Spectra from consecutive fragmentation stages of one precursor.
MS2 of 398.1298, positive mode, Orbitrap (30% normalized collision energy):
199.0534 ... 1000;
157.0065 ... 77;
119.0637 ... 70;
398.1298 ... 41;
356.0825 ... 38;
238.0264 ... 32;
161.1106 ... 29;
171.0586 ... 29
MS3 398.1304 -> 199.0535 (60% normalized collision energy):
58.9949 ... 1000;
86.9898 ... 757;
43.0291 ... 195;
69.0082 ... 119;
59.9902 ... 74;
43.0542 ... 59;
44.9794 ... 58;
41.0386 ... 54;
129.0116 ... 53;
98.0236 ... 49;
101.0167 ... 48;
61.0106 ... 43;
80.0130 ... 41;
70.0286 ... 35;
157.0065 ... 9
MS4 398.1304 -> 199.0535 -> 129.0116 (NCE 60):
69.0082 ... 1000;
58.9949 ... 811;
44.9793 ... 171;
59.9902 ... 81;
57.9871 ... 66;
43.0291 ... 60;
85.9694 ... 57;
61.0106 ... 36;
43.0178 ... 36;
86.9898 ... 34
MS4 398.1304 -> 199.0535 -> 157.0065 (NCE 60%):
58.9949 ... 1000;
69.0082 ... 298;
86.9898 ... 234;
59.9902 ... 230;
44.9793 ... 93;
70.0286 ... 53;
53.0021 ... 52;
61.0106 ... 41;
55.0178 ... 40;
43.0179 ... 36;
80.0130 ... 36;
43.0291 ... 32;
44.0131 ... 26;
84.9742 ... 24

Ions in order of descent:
C18H25ClN3O3S+ -(C10H14ClNO)-> C8H11N2O2S+ -(C3H6)-> C5H5N2O2S+
adduct: [M+H]+
formula: C18H24ClN3O3S
smiles: COc1ccc(Cl)cc1NC(=O)CC1SC(=NC(C)C)N(C(C)C)C1=O
